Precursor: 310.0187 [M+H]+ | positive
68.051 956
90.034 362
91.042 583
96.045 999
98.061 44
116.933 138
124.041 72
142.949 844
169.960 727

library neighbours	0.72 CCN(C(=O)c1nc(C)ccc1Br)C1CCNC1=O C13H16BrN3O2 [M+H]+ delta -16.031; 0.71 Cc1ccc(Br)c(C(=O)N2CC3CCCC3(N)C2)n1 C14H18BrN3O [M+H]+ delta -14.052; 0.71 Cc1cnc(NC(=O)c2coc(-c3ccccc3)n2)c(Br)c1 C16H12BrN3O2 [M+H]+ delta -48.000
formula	C12H12BrN3O2
precursor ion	C12H13BrN3O2+
smiles	Cc1nc(C)c(C(=O)NCc2cc(Br)ccn2)o1
instrument	Bruker timsTOF Pro 2
collision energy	60 eV
ccs	162.8
